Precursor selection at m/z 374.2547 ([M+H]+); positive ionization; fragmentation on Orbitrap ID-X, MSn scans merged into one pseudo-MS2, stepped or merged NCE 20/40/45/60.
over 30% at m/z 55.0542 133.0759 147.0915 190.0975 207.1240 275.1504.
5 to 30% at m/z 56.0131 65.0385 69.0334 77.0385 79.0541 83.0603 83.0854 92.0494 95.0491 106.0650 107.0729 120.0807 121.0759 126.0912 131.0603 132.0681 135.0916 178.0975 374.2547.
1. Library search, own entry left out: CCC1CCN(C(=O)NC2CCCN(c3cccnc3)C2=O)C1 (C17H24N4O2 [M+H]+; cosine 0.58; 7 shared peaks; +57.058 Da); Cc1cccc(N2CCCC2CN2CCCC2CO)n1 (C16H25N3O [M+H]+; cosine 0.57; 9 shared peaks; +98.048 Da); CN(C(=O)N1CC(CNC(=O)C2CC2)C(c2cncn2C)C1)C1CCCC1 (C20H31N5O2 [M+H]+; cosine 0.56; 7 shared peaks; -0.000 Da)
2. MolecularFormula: C20H31N5O2
3. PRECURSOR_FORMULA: C20H32N5O2+
4. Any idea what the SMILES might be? CC1CCN(C(=O)N2CC(CNC(=O)C3CC3)C(c3cncn3C)C2)CC1
